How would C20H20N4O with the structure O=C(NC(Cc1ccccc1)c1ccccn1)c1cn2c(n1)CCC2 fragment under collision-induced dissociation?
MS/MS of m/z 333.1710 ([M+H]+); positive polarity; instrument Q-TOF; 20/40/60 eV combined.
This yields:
strong (>30%): 135.056 [C7H7N2O+] 167.074 182.097 [C13H12N+] 333.172 [C20H21N4O+]
medium (5-30%): 80.050 [C5H6N+] 107.025 [C5H3N2O+] 107.061 [C6H7N2+] 152.083 [C7H10N3O+] 180.081 [C13H10N+] 315.161 [C20H19N4+]
weak (<5%): 224.107 242.117 [C13H14N4O+]
Ion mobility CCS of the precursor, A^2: 180.6
